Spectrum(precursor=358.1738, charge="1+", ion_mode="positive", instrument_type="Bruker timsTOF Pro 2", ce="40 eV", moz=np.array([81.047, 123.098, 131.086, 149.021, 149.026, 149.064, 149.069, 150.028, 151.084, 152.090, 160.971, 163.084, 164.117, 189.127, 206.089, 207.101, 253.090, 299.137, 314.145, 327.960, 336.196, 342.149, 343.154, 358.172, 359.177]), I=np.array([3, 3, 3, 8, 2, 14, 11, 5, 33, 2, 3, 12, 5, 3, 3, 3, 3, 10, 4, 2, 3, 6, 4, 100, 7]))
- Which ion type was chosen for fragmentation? [M+Na]+
- Formula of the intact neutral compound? C17H25N3O4
- Key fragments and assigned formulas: 299.137 C15H20N2NaO3+, 163.084 C7H12N2NaO+, 151.084 C6H12N2NaO+, 150.028 C4H5N3NaO2+, 149.069 C6H10N2NaO+
- Top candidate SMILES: COc1ccc(CCNC(=O)N2CCCC(C(N)=O)C2)cc1OC
